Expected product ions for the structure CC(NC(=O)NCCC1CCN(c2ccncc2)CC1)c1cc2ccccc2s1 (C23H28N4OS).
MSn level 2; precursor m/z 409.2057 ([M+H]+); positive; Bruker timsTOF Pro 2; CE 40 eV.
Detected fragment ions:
128.063, 4 | 161.043, 100 | 163.038, 5 | 189.138, 2 | 206.166, 27 | 232.145, 76 | 249.171, 16 | 409.206, 20
